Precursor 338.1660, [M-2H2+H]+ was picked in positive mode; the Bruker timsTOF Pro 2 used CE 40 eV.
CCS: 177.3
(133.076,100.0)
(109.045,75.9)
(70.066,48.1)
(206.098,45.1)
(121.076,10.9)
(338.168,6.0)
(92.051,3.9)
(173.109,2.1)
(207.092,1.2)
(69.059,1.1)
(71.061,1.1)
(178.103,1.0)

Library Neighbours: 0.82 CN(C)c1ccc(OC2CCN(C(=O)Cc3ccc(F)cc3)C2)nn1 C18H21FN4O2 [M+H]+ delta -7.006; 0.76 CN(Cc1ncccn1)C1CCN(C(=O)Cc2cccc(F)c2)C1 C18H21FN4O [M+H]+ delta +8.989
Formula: C20H24FN3O
Name: 2-(4-fluorophenyl)-1-[3-(2-methyl-4,5,6,7-tetrahydro-1H-1,3-benzodiazol-1-yl)pyrrolidin-1-yl]ethan-1-one
Smiles: Cc1nc2c(n1C1CCN(C(=O)Cc3ccc(F)cc3)C1)CCCC2
